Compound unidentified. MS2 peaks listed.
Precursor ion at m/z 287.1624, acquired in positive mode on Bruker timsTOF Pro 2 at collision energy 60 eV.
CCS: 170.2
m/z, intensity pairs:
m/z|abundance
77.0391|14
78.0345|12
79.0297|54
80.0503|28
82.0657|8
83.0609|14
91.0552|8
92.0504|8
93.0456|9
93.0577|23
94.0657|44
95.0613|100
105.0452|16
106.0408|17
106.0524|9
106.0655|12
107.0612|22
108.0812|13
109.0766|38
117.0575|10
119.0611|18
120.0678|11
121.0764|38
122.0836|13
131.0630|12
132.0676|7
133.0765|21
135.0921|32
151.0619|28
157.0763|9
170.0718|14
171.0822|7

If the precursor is [M+H]+, then M = 287.1624 - 1.0073 = 286.1551 Da.
Entry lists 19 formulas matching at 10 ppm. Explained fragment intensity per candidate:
C11H19FN6O2 -0.8 ppm, 97%
C12H23N4O2P -2.6 ppm, 95%
C14H18N6O +3.2 ppm, 98%
C11H22N6OS -8.6 ppm, 97%
Candidate C14H18N6O preferred (+3.2 ppm, RDBE 9); candidates such as C11H19FN6O2 achieve the same coverage only with more heteroatom kinds.
Which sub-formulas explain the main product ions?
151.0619 C6H7N4O+, loss of C8H12N2
135.0921 C8H11N2+, loss of C6H8N4O
121.0764 C7H9N2+, loss of C7H10N4O
109.0766 C6H9N2+, loss of C8H10N4O
95.0613 C5H7N2+, loss of C9H12N4O
94.0657 C6H8N+, loss of C8H11N5O
93.0577 C6H7N+, loss of C8H12N5O
80.0503 C5H6N+, loss of C9H13N5O
79.0297 C4H3N2+, loss of C10H16N4O
For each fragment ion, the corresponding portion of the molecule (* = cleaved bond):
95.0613 *C(*)c1ccn(C)n1
80.0503 *C1CCN(*)CC1
79.0297 *c1ccn(C)n1
Correct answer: Cn1ccc(C2CCN(c3ccc(C(N)=O)nn3)CC2)n1 with formula C14H18N6O
